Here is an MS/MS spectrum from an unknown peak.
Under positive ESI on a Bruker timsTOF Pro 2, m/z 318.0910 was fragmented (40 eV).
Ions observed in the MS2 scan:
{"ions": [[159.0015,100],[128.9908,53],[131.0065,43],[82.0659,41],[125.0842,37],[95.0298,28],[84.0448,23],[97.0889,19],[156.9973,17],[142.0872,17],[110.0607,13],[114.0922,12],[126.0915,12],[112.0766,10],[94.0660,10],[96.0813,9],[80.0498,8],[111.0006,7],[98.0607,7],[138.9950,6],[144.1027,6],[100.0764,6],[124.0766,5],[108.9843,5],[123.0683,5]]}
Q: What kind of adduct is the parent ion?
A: [M+H]+
Q: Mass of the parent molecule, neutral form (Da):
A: 317.0830
Q: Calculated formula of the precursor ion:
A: C14H18ClFNO4+
Q: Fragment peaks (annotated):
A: 159.0015 C7H5ClFO+; 131.0065 C6H5ClF+; 128.9908 C6H3ClF+
Q: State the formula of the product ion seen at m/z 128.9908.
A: C6H3ClF+
Q: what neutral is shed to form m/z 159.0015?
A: C7H13NO3
Q: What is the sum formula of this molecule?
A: C14H17ClFNO4
Q: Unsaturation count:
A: 6
Q: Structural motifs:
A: amide; alcohol; methoxy; benzene ring; pyrrolidine; aryl fluoride; aryl chloride
Q: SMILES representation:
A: c1cc(OCC(=O)N2CC(OC)CC2CO)cc(Cl)c1F
Q: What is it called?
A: 2-(3-chloro-4-fluorophenoxy)-1-[(2S,4S)-2-(hydroxymethyl)-4-methoxypyrrolidin-1-yl]ethan-1-one
